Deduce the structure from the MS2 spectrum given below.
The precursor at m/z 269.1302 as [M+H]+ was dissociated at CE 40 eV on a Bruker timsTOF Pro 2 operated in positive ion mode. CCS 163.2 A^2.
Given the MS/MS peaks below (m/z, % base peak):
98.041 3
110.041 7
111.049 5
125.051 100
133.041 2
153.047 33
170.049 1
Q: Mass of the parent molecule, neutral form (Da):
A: 268.1223
Q: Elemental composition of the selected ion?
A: C13H18FN2O3+
Q: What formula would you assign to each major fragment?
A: 153.047 C7H6FN2O+, 125.051 C6H6FN2+, 111.049 C6H6FN+, 110.041 C6H5FN+
Q: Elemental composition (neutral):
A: C13H17FN2O3
Q: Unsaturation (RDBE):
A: 6
Q: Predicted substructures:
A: amide, methoxy, carbamate, benzene ring, aryl fluoride
Q: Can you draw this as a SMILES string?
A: CCC(C)C(=O)Nc1ccc(NC(=O)OC)c(F)c1
